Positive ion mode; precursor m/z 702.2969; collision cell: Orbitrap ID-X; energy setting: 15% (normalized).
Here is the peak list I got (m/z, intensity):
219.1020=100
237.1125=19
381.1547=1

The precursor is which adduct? [M+NH4]+
Give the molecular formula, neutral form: C32H44O16
What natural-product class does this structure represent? Shikimates and Phenylpropanoids / Lignans
Which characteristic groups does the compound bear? alcohol; methoxy; glycoside; benzene ring
Best-matching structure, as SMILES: C1(CO)C(Cc2ccc(OC3OC(CO)C(O)C(O)C3O)c(OC)c2)COC1c1ccc(OC2OC(CO)C(O)C(O)C2O)c(OC)c1
Compound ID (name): Clemastanin B
